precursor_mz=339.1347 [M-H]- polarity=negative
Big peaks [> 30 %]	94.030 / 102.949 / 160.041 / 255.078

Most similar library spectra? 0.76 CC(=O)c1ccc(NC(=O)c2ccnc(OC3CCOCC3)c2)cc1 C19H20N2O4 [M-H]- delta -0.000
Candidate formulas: C11H24N4O6S (+0.9 ppm), C19H20N2O4 (-1.0 ppm), C13H21N6O3P (+2.1 ppm), C13H26Cl2N4O2 (-3.8 ppm), C20H16N6 (-4.9 ppm); 31 CHNOPSFCl formulas within 5 ppm
Molecular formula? C19H20N2O4
Candidate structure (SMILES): COc1ccc(OCC(=O)Nc2ccc(N3CCCC3=O)cc2)cc1
Instrument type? Orbitrap ID-X
Energy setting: NCE 60%
